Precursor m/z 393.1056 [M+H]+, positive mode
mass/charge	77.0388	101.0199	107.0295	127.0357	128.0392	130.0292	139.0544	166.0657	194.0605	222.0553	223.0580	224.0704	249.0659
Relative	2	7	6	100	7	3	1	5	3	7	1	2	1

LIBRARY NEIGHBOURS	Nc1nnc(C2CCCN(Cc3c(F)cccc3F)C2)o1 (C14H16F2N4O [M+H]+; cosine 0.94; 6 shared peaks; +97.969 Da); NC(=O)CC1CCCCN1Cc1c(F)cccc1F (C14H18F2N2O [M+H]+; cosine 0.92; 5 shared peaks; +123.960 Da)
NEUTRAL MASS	392.0972
FORMULA	C22H14F2N2O3
FRAGMENTS	222.0553 C14H8NO2+; 127.0357 C7H5F2+; 107.0295 C7H4F+
DIAGNOSTIC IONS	77.0388 = phenyl
RDBE	16
SMILES	Fc1ccc(F)c(CNC(=O)c2cccc(N3C(=O)c4ccccc4C3=O)c2)c1
INSTRUMENT	Bruker timsTOF Pro 2
COLLISION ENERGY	60 eV
CCS	194.7
